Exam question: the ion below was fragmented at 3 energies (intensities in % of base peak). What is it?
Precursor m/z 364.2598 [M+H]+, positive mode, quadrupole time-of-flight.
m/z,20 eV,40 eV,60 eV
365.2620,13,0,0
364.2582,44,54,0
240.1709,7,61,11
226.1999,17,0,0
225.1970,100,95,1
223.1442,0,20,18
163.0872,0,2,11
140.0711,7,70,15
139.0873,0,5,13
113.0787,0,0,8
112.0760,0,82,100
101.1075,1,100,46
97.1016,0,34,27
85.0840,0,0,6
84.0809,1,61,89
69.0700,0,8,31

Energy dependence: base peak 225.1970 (C13H25N2O+) at low CE -> 112.0760 (C6H10NO+) at high CE.
Question: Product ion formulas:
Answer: 240.1709 C12H22N3O2+, 225.1970 C13H25N2O+, 223.1442 C12H19N2O2+, 163.0872 C9H11N2O+, 140.0711 C7H10NO2+, 139.0873 C7H11N2O+, 112.0760 C6H10NO+, 101.1075 C5H13N2+
Question: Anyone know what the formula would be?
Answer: C20H33N3O3
Question: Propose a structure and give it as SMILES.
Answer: CC1CN(C(=O)C2CCNC(=O)CC2)CC1NC(=O)CC1CCCCC1
